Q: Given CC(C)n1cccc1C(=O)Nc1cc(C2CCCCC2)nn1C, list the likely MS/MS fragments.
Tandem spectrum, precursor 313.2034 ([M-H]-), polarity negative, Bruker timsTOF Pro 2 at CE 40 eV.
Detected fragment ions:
peakList:
- [66.0350, 14]
- [163.1116, 12]
- [178.1355, 41]
- [204.1143, 2]
- [271.1565, 100]
- [313.2040, 34]
